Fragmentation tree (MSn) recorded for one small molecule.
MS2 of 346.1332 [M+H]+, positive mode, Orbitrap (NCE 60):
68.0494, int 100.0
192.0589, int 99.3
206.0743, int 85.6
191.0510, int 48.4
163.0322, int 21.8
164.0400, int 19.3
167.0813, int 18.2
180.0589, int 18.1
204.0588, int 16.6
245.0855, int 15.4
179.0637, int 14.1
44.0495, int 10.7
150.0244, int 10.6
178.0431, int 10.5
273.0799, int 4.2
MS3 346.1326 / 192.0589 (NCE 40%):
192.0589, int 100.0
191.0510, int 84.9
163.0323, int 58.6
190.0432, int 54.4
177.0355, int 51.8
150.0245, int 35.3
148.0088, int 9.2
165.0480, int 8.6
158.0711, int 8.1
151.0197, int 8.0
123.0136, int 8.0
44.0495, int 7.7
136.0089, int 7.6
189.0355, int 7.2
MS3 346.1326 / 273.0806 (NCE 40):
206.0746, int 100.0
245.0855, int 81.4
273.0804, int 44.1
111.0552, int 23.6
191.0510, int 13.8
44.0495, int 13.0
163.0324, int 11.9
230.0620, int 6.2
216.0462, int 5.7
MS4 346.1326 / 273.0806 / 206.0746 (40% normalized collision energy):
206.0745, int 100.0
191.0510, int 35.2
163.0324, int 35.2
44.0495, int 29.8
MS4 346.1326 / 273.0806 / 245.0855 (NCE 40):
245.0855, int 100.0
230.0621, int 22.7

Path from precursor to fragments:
C16H20N5O2S+, minus C7H10N2O2 gives C9H10N3S+
C16H20N5O2S+, minus C3H7NO gives C13H13N4OS+, minus C3HNO gives C10H12N3S+
C16H20N5O2S+, minus C3H7NO gives C13H13N4OS+, minus CO gives C12H13N4S+
FORMULA: C16H19N5O2S
SMILES: C1C2C(=O)N(CC)C(=O)N2CCN1c1ncnc2sc(CC)cc12
